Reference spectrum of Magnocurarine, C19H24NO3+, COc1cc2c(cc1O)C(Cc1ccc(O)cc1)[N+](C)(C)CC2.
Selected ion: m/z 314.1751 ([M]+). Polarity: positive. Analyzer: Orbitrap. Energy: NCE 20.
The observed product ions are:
strong: [314.175]
medium: [58.065 / 269.117 / 271.133]
weak: [107.049]
